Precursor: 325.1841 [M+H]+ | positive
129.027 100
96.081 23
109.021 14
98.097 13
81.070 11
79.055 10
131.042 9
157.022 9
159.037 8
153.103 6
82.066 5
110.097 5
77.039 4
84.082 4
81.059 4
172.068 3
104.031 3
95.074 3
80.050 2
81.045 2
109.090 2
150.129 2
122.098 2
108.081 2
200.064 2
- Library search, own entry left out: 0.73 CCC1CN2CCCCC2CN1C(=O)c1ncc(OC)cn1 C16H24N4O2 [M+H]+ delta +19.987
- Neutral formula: C16H22F2N4O
- What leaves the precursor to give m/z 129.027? C11H20N2O
- Functional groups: amide, tertiary amine, piperidine, pyrimidine
- Known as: N-{[1-(cyclopropylmethyl)piperidin-3-yl]methyl}-6-(difluoromethyl)pyrimidine-4-carboxamide
- Canonical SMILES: N1(CC2CC2)CCCC(CNC(=O)c2cc(C(F)F)ncn2)C1
- Which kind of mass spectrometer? Bruker timsTOF Pro 2
- Collision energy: 60 eV
- CCS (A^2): 181.7
